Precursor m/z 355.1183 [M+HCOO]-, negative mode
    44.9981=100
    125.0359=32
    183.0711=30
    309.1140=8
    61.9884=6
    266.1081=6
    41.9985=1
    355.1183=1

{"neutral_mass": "310.1212", "formula": "C12H18N6O2S", "fragments": "309.1140 C12H17N6O2S-, 183.0711 C7H11N4S-, 125.0359 C5H5N2O2-", "rdbe": "7", "smiles": "Cc1nsc(N2CCN(C(=O)C3(NC(N)=O)CC3)CC2)n1", "instrument": "Orbitrap ID-X", "collision_energy": "NCE 20"}
